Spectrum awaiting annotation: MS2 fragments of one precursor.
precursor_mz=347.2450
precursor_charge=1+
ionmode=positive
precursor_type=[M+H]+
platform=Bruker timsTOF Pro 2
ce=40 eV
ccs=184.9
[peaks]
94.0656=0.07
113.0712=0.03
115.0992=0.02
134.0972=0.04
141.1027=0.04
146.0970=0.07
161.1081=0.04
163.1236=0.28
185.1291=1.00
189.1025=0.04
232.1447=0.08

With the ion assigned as [M+H]+, the free molecule has mass 347.2450 - 1.0073 = 346.2377.
Q: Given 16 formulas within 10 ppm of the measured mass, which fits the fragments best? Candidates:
C12H30N10S +0.5 ppm, 81%
C16H31FN4O3 -0.9 ppm, 68%
C17H35N2O3P -2.3 ppm, 68%
C19H30N4O2 +2.4 ppm, 100%
C16H34N4O2S -7.3 ppm, 68%
Consensus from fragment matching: C19H30N4O2 (+2.4 ppm error, RDBE 7).
Observed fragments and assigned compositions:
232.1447 C13H18N3O+, loss of C6H13NO
185.1291 C9H17N2O2+, loss of C10H14N2
163.1236 C10H15N2+, loss of C9H16N2O2
146.0970 C10H12N+, loss of C9H19N3O2
94.0656 C6H8N+, loss of C13H23N3O2
Formula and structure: C19H30N4O2; c1(C2CCCN2C(=O)NCCN2CCOC(C)(C)C2)cccc(C)n1
